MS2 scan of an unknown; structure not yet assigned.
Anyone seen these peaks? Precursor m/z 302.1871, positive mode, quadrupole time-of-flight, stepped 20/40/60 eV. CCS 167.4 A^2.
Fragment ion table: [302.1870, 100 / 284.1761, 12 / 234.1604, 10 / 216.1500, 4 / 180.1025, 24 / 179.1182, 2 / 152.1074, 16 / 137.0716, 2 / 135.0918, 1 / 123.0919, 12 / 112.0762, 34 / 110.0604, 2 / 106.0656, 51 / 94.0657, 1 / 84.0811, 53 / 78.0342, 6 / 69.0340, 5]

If [M+H]+ is correct, the neutral compound is 302.1871 - 1.0073 = 301.1798 Da.
Of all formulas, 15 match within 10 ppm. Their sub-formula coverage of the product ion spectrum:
C14H24FN3O3 -1.1 ppm, 89%
C17H23N3O2 +2.6 ppm, 100%
C15H28NO3P -2.8 ppm, 82%
C10H20FN9O +7.8 ppm, 85%
C14H27N3O2S -8.5 ppm, 89%
Taking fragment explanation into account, C17H23N3O2 ranks highest (+2.6 ppm; RDBE 8).
Top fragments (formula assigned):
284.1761 C17H22N3O+, loss of water (H2O)
180.1025 C10H14NO2+, loss of C7H10N2
152.1074 C9H14NO+, loss of C8H10N2O
123.0919 C7H11N2+, loss of C10H13NO2
112.0762 C6H10NO+, loss of C11H14N2O
106.0656 C7H8N+, loss of C10H16N2O2
84.0811 C5H10N+, loss of C12H14N2O2; tetrahydropyridinium (piperidine type)
Substructures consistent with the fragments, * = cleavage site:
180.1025 *C(=O)C1CCCN(C(=O)C2CC2)C1
152.1074 *C1CCCN(C(=O)C2CC2)C1
123.0919 *NC(C)c1ccccn1
106.0656 *C(C)c1ccccn1
Assigned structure CC(NC(=O)C1CCCN(C(=O)C2CC2)C1)c1ccccn1; molecular formula C17H23N3O2.
